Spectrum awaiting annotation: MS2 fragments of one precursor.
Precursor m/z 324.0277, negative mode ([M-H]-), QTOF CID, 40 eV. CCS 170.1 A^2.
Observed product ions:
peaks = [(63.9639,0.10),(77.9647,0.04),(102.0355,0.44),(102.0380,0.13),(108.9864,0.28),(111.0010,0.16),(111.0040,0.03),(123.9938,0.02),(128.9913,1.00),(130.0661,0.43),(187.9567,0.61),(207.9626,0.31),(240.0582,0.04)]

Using [M-H]-, the arithmetic 324.0277 + 1.0073 gives 325.0350 Da for M.
formula_candidates=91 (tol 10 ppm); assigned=C15H13ClFNO2S; error=+3.1 ppm; rdbe=9
Product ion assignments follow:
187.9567 C6H3ClNO2S-, loss of C9H9F
130.0661 C9H8N-, loss of C6H4ClFO2S
128.9913 C6H3ClF-, loss of C9H9NO2S
111.0010 C6H4Cl-, loss of C9H8FNO2S
102.0355 C7H4N-, loss of C8H8ClFO2S
77.9647 NO2S-, loss of C15H12ClF
63.9639 O2S-, loss of C15H12ClFN
Here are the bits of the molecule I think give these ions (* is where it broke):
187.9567 *NS(=O)(=O)c1ccc(Cl)cc1*
130.0661 *NC1CCc2ccccc21
128.9913 *c1ccc(Cl)cc1F
111.0010 *c1ccc(Cl)cc1*
Candidate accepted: O=S(=O)(NC1CCc2ccccc21)c1ccc(Cl)cc1F, C15H13ClFNO2S.
Remember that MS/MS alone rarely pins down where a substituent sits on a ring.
